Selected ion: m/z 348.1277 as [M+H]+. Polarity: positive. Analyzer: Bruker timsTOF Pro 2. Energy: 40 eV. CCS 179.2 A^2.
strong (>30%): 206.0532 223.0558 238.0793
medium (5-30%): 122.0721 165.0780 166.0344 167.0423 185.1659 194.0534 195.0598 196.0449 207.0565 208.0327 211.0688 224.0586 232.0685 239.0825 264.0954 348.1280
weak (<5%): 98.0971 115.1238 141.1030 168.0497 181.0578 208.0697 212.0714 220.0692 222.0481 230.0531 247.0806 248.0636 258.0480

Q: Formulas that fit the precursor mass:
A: C15H22FNO5S (+0.4 ppm), C16H15F2N5O2 (+3.0 ppm), C21H18ClN3 (+4.3 ppm), C9H20F3N7S2 (+8.8 ppm); 68 CHNOPSFCl formulas within 10 ppm
Q: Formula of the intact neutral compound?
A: C16H15F2N5O2
Q: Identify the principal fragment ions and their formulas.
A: 264.0954 C13H12F2N3O+, 238.0793 C11H10F2N3O+, 232.0685 C12H8F2N3+, 220.0692 C11H8F2N3+, 206.0532 C10H6F2N3+, 194.0534 C9H6F2N3+, 167.0423 C8H5F2N2+, 141.1030 C7H13N2O+
Q: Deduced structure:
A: c12cc(F)c(F)cc1ncnc2N1CC(OC)CC1c1nnc(C)o1
Q: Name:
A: 6,7-difluoro-4-[(2R,4S)-4-methoxy-2-(5-methyl-1,3,4-oxadiazol-2-yl)pyrrolidin-1-yl]quinazoline
